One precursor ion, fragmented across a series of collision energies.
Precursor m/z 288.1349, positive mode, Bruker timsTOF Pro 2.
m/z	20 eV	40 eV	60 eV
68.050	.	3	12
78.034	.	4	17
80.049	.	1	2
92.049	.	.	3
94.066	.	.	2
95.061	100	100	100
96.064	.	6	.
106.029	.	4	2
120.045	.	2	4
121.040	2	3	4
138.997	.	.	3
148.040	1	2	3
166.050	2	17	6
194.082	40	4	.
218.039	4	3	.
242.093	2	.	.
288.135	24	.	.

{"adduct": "[M+H]+", "formula": "C15H17N3O3", "smiles": "CCOC(=O)c1c(C)[nH]c(C(=O)Nc2cccnc2)c1C", "name": "ethyl 2,4-dimethyl-5-[(pyridin-3-yl)carbamoyl]-1H-pyrrole-3-carboxylate"}
